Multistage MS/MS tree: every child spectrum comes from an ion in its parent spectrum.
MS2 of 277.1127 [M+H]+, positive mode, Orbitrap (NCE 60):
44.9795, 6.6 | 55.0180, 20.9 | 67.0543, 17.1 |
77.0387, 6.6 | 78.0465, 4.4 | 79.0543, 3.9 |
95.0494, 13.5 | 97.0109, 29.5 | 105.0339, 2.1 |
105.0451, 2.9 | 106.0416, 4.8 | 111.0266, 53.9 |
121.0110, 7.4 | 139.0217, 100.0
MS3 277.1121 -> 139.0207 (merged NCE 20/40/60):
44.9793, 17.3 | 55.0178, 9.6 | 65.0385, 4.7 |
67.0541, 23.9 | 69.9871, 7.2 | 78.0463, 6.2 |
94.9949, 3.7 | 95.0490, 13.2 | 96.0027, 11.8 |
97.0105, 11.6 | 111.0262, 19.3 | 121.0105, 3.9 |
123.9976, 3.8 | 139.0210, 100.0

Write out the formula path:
C13H17N4OS+ -(C6H10N4)-> C7H7OS+
formula	C13H16N4OS
smiles	CCc1ccsc1C(=O)Nc1nnc(C)n1C1CC1
